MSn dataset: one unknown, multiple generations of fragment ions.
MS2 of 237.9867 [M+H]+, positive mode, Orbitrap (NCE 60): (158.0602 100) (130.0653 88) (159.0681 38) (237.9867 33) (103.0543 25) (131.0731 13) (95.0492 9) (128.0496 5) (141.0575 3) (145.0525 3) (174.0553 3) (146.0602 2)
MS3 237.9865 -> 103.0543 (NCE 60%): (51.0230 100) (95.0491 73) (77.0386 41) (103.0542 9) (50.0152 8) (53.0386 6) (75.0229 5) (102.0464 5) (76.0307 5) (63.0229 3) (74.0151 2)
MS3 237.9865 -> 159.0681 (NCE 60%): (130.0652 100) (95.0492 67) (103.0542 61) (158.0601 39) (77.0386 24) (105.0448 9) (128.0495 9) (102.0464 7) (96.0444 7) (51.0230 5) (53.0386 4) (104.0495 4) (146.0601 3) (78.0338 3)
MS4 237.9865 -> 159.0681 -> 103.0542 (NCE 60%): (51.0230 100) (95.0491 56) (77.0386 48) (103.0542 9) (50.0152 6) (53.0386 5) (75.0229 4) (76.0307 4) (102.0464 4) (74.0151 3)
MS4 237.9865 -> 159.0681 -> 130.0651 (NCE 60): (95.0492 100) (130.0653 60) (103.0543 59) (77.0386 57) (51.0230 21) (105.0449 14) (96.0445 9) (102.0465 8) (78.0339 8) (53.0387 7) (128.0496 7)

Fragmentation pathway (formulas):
C10H9BrNO+ -(Br)-> C10H9NO+ -(CHO)-> C9H8N+
Provide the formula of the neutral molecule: C10H8BrNO. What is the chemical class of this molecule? Quinolines and derivatives / Haloquinolines. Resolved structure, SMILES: Cc1cc(Br)c(O)c2ncccc12. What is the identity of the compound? Tilbroquinol.
